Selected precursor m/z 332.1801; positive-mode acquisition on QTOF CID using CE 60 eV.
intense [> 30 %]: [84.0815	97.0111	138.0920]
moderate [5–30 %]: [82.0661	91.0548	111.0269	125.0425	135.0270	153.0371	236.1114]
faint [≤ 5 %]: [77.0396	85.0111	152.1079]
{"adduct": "[M+H]+", "neutral_mass": "331.1718", "precursor_ion": "C18H26N3OS+", "fragments": "236.1114 C13H18NOS+; 153.0371 C8H9OS+; 138.0920 C8H12NO+; 135.0270 C8H7S+; 125.0425 C7H9S+; 111.0269 C6H7S+; 97.0111 C5H5S+; 84.0815 C5H10N+", "formula": "C18H25N3OS", "rdbe": "8", "groups": "amide, pyrrolidine, thiophene, pyrazole", "name": "1-{2-[(3,5-dimethyl-1H-pyrazol-1-yl)methyl]pyrrolidin-1-yl}-4-(thiophen-2-yl)butan-1-one", "smiles": "C(=O)(CCCc1cccs1)N1CCCC1Cn1nc(C)cc1C"}
